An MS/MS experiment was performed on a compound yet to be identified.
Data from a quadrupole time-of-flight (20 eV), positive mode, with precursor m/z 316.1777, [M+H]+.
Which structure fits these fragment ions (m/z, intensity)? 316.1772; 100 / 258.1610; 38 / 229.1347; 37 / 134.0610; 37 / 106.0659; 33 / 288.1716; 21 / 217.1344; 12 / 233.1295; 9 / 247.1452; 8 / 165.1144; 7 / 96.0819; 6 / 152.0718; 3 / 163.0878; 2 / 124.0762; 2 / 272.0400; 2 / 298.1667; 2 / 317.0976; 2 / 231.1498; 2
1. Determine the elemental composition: C16H21N5O2
2. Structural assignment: CCc1cccnc1C(=O)N1CCCC(O)(Cn2ccnn2)C1
